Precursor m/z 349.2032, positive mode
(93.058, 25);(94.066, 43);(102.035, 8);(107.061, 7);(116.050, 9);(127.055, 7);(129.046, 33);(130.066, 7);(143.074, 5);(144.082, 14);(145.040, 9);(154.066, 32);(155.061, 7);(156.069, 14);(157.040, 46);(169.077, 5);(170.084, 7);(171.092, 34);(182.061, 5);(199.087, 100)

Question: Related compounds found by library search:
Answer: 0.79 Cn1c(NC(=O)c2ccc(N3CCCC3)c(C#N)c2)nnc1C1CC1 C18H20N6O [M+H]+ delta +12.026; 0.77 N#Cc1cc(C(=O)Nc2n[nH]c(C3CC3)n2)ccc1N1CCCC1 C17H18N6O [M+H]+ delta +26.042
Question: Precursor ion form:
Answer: [M+H]+
Question: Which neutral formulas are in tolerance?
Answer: C21H24N4O (+2.6 ppm), C20H29ClN2O (-2.6 ppm), C17H30ClFN2O2 (-5.9 ppm), C16H24F4N4 (+6.4 ppm), C18H34ClO2P (-7.4 ppm); 32 CHNOPSFCl formulas within 10 ppm
Question: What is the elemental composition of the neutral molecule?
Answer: C21H24N4O
Question: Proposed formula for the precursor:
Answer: C21H25N4O+
Question: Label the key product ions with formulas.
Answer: 199.087 C12H11N2O+; 171.092 C11H11N2+; 157.040 C9H5N2O+; 129.046 C8H5N2+; 94.066 C6H8N+
Question: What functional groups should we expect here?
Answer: amide, aniline nitrogen, nitrile, benzene ring, pyridine, pyrrolidine
Question: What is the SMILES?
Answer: c1ccc(CN(C(=O)c2ccc(N3CCCC3)c(C#N)c2)C(C)C)cn1
Question: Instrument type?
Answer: Bruker timsTOF Pro 2
Question: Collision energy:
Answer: 60 eV
Question: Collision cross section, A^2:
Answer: 199.2
